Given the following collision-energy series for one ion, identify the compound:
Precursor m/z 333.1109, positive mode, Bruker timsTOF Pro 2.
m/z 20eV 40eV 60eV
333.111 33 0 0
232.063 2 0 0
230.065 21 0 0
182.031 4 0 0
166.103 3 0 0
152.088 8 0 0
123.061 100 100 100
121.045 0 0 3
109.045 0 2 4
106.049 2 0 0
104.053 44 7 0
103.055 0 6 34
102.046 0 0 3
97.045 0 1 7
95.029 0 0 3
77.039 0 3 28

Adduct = [M+H]+
Formula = C14H21FN2O2S2
Smiles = Cc1ccc(F)cc1CNCCS(=O)(=O)N1CCSCC1
